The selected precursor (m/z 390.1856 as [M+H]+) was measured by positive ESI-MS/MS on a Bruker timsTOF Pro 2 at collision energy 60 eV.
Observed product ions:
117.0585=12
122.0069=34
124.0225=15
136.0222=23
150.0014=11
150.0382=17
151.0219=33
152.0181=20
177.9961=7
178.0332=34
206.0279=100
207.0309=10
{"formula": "C20H27N3O3S", "smiles": "CC(C)N(C)C(=O)C1CCN(C(=O)c2ccc3c(c2)NC(=O)CCS3)CC1"}
